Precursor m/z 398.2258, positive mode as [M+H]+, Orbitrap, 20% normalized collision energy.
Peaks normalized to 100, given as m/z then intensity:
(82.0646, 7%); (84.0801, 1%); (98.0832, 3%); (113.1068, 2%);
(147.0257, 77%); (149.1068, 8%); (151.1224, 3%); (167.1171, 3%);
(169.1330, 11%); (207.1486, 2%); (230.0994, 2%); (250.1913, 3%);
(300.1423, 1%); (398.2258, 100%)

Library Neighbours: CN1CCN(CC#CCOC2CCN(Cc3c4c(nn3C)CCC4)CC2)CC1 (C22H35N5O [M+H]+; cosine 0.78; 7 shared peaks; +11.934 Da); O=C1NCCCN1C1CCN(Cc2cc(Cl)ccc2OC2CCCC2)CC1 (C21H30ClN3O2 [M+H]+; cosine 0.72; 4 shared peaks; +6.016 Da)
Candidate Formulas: C15H27N9O4 (-0.2 ppm), C23H31N3OS (-0.7 ppm), C21H33FNO3P (+0.8 ppm), C14H31N5O8 (+3.2 ppm), C21H36NO2PS (-4.8 ppm); 29 CHNOPSFCl formulas within 5 ppm
Formula: C23H31N3OS
Precursor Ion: C23H32N3OS+
Fragments: 169.1330 C9H17N2O+; 149.1068 C9H13N2+; 147.0257 C9H7S+
Smiles: CN1CCN(CC#CCOC2CCN(Cc3csc4ccccc34)CC2)CC1
